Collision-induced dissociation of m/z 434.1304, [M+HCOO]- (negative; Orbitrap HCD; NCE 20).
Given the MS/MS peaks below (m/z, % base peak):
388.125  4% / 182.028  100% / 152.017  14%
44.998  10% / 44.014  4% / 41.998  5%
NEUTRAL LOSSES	CH2O2 (formic acid from the adduct) to 388.125
FORMULA	C18H20FN5O2S
SMILES	Cc1c(NC(=O)NC(CCO)c2cccs2)nnn1Cc1ccccc1F
